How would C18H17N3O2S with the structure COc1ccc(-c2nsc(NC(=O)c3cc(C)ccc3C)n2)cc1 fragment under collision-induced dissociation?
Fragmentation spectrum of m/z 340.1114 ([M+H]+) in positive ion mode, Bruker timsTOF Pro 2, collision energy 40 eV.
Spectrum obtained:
77.039, 4 "C6H5+" | 79.055, 5 "C6H7+" | 103.055, 5 "C8H7+" | 105.070, 61 "C8H9+" | 133.065, 100 "C9H9O+"
